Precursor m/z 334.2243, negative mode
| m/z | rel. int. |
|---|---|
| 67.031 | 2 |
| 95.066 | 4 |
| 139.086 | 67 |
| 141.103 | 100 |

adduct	[M-H]-
neutral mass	335.2321
candidate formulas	C12H30ClN9 (+0.9 ppm), C17H29N5O2 (-1.6 ppm), C16H33NO6 (+2.4 ppm), C14H30FN5O3 (-5.0 ppm), C15H28F3N5 (+5.7 ppm); 10 CHNOPSFCl formulas within 10 ppm
formula	C17H29N5O2
precursor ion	C17H28N5O2-
fragments	141.103 C7H13N2O-, 139.086 C7H11N2O-
name	N-[3-(3,5-dimethyl-1H-pyrazol-1-yl)-2-methylpropyl]-3-acetamidopiperidine-1-carboxamide
smiles	CC(=O)NC1CCCN(C(=O)NCC(C)Cn2nc(C)cc2C)C1
instrument	Bruker timsTOF Pro 2
collision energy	60 eV
ccs	185.1
